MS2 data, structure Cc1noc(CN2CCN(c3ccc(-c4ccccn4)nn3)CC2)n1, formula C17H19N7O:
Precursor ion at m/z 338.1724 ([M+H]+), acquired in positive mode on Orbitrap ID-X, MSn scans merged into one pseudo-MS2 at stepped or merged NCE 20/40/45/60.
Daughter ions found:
- 78.034 | 10;
- 79.042 | 6;
- 80.049 | 4;
- 82.065 | 10;
- 96.044 | 21;
- 104.049 | 13;
- 173.082 | 28;
- 197.082 | 9;
- 199.098 | 100;
- 225.113 | 35;
- 254.140 | 22;
- 338.172 | 72
